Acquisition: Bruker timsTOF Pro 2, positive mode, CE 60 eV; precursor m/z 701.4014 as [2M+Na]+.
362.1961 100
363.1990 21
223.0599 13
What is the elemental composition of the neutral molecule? C19H25N5O. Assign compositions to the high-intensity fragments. 362.1961 C19H25N5NaO+, 223.0599 C10H8N4NaO+. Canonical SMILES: O=C(Nc1ncn(Cc2ccccc2)n1)N1CCC2CCCCC2C1.
